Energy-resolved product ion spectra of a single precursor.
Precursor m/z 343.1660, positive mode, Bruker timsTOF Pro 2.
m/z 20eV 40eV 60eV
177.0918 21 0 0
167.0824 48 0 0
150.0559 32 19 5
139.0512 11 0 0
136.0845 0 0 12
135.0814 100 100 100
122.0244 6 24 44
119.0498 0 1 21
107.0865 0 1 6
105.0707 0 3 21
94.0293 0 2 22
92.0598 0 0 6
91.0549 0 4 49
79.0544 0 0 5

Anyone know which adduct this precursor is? [M+H]+. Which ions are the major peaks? 177.0918 C11H13O2+, 167.0824 C8H11N2O2+, 150.0559 C8H8NO2+, 139.0512 C6H7N2O2+, 135.0814 C9H11O+, 122.0244 C6H4NO2+, 105.0707 C8H9+, 94.0293 C5H4NO+. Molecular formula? C19H22N2O4. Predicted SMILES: CCOc1ncccc1C(=O)NC(CC(=O)OC)c1ccc(C)cc1. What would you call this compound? methyl 3-[(2-ethoxypyridin-3-yl)formamido]-3-(4-methylphenyl)propanoate.
